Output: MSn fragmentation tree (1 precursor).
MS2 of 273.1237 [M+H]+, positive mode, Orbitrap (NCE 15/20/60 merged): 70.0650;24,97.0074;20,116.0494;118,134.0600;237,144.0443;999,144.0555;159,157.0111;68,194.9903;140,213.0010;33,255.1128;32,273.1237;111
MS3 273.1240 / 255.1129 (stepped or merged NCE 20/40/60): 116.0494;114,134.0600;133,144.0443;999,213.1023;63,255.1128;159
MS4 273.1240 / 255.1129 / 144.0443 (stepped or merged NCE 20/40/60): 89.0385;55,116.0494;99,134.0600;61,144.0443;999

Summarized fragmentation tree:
C15H17N2O3+, minus H2O gives C15H15N2O2+, minus C6H9NO gives C9H6NO+
1. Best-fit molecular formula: C15H16N2O3
2. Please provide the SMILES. O=C(O)CC1CCCN1C(=O)c1ccc2cc[nH]c2c1
